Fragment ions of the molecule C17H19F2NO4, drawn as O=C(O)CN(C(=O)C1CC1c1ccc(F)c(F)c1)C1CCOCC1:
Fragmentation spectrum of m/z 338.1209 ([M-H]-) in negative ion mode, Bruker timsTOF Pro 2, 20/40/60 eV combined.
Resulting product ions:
large: 338.121 [C17H18F2NO4-] | medium: 113.020 [C6H3F2-], 127.036 [C7H5F2-], 153.052 [C9H7F2-], 179.031 [C10H5F2O-], 181.047 [C10H7F2O-], 266.136 [C15H18F2NO-], 294.131 [C16H18F2NO2-]
